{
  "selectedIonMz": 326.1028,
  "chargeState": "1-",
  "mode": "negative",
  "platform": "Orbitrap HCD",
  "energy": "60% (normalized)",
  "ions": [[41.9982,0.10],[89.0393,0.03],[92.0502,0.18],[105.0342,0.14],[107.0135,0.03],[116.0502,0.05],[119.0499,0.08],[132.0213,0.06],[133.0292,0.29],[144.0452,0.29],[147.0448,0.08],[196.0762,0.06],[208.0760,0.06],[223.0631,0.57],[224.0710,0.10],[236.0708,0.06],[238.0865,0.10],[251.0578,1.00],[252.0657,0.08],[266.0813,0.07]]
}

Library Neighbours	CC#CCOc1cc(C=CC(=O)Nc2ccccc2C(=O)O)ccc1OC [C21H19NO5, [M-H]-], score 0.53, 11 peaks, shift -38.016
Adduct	[M-H]-
Neutral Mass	327.1107
Formula	C18H17NO5
Smiles	O(C)c1ccc(C=CC(=O)Nc2ccccc2C(=O)O)cc1OC
Name	tranilast
